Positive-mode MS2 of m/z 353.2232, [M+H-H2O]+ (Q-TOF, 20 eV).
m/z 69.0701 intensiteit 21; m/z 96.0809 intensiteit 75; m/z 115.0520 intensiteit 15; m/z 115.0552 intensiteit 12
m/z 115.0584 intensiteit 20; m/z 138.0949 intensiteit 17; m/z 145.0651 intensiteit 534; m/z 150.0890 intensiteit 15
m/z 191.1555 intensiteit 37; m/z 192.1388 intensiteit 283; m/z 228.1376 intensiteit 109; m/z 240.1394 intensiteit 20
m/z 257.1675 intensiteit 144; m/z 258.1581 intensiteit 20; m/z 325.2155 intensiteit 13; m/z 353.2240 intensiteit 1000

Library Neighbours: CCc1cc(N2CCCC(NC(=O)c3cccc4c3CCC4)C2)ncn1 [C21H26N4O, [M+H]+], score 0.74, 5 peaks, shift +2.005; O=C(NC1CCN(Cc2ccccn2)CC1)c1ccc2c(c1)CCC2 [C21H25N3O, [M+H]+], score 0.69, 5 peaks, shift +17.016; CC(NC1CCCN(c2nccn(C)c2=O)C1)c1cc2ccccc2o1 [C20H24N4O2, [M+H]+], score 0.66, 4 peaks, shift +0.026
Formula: C22H30N2O3
Precursor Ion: C22H29N2O2+
Fragments: 257.1675 C16H21N2O+, 228.1376 C15H18NO+, 192.1388 C12H18NO+, 145.0651 C10H9O+, 96.0809 C6H10N+
Smiles: C1CN(C(=O)C(C)(C)C=C)CCC1(O)CNC(=O)c1cccc2c1CCC2
